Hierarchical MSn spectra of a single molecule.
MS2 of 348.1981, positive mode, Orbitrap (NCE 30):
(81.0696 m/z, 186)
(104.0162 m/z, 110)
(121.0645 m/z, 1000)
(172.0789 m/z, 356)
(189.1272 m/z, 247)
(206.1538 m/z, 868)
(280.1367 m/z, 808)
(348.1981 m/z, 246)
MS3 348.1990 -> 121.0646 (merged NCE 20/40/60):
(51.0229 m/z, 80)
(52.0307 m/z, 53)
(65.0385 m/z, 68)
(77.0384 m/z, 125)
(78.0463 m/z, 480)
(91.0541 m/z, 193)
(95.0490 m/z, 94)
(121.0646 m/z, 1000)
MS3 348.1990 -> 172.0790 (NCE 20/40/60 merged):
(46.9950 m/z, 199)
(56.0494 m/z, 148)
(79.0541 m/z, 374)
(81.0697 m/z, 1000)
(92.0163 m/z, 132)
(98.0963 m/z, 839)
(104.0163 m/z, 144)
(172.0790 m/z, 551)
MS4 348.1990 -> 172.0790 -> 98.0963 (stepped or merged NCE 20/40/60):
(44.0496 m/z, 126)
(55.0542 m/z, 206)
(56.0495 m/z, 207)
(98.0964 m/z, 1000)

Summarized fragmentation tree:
C20H30NO2S+ -(C12H21NOS)-> C8H9O+
C20H30NO2S+ -(C12H16O)-> C8H14NOS+ -(C2H2OS)-> C6H12N+
- Ion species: [M+H]+
- Based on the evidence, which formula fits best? C20H29NO2S
- Give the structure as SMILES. COc1ccc(C2CCCCN(C(=O)CSC3CCCC3)C2)cc1
